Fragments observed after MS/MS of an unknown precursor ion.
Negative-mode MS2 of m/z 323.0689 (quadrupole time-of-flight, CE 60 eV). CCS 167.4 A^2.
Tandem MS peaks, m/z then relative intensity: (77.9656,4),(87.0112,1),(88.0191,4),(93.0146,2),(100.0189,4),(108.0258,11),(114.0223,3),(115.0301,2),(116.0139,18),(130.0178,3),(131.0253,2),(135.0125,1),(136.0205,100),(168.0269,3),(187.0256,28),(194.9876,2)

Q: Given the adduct [M-H]-, what is the neutral mass? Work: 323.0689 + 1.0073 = 324.0762 Da.
Tolerance 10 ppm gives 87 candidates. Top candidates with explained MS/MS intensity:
C12H15F3N2O3S +1.9 ppm, 100%
C10H12N8O3S +2.7 ppm, 100%
C8H14F2N8S2 +3.3 ppm, 98%
Equally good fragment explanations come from C12H15F3N2O3S and C10H12N8O3S. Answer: C12H15F3N2O3S, with +1.9 ppm error and RDBE 5.
Fragments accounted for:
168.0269 C8H4F2NO-, loss of C4H10FNO2S
136.0205 C7H3FNO-, loss of C5H11F2NO2S
116.0139 C7H2NO-, loss of C5H12F3NO2S
108.0258 C6H3FN-, loss of C6H11F2NO3S
88.0191 C6H2N-, loss of C6H12F3NO3S
77.9656 NO2S-, loss of C12H14F3NO
The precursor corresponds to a C12H15F3N2O3S species with structure CC(C)(C)NS(=O)(=O)c1cc(NC(=O)C(F)F)ccc1F.
